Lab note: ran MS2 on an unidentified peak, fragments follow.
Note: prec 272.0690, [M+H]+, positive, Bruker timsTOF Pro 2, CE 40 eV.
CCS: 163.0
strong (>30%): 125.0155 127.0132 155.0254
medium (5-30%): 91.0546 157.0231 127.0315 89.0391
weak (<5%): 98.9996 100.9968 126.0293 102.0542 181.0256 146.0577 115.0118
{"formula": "C12H14ClNO4", "smiles": "Cc1c(Cl)cccc1OCC(=O)NC(C)C(=O)O"}
